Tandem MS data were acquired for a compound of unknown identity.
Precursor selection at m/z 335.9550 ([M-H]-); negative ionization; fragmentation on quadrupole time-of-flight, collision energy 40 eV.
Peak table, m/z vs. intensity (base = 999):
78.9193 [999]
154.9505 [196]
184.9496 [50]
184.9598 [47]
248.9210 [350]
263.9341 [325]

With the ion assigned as [M-H]-, the free molecule has mass 335.9550 + 1.0073 = 336.9623.
The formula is C10H12BrNO5S (+1.0 ppm, RDBE 5).
Fragment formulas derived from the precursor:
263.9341 C7H7BrNO3S-, loss of C3H4O2
248.9210 C7H6BrO3S-, loss of C3H5NO2
184.9598 C7H6BrO-, loss of C3H5NO4S
154.9505 C6H4Br-, loss of C4H7NO5S
78.9193 Br-, loss of C10H11NO5S; bromide
Fragment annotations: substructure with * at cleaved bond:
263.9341 *NS(=O)(=O)c1ccc(OC)c(Br)c1
248.9210 *S(=O)(=O)c1ccc(OC)c(Br)c1
184.9598 *c1ccc(OC)c(Br)c1
154.9505 *c1ccc(*)c(Br)c1
The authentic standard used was (2R)-2-(3-bromo-4-methoxybenzenesulfonamido)propanoic acid, C10H12BrNO5S, SMILES COc1ccc(S(=O)(=O)NC(C)C(=O)O)cc1Br.
